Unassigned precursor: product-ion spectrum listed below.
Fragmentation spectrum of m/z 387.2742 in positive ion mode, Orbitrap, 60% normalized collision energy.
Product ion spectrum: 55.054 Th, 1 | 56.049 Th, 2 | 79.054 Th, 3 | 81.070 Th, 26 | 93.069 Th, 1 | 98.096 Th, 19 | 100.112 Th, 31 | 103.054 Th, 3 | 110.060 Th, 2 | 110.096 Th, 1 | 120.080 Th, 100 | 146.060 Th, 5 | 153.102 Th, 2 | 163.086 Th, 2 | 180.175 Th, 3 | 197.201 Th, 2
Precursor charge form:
[M+H]+
Elemental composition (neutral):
C22H34N4O2
Structure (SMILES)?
CC1CCN(C2CCC(NC(=O)C(Cc3ccccc3)NC(N)=O)CC2)CC1
